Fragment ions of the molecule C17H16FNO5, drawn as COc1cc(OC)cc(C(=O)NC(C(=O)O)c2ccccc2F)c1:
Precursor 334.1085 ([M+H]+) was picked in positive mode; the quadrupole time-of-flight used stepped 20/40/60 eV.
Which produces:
77.0386:136[C6H5+] 79.0180:41 92.0258:44[C6H4O+] 94.0415:37[C6H6O+] 107.0132:89 107.0494:82[C7H7O+] 109.0652:36[C7H9O+] 122.0367:354[C7H6O2+] 124.0562:40[C7H7FN+] 137.0604:292 165.0554:999
Ion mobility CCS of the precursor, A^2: 176.6
